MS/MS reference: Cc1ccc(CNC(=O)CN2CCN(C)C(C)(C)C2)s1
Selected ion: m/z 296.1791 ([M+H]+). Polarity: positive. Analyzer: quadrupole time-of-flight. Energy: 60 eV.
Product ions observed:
strong (>30%): 111.027 [C6H7S+]
medium (5-30%): 67.055 [C5H7+] 77.039 78.047 [C6H6+]
weak (<5%): 84.081 [C5H10N+] 98.097 [C6H12N+]
Ion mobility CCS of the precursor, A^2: 172.6
